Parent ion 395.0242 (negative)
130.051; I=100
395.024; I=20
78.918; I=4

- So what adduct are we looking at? [M-H]-
- Predicted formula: C16H17BrN2O5
- Peak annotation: 130.051 C5H8NO3-, 78.918 Br-
- Please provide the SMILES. O=C(O)C1CN(C(=O)C2CCN(c3ccccc3Br)C2=O)CCO1
- Instrument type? Bruker timsTOF Pro 2
- CE: 20/40/60 eV combined
- CCS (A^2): 178.9
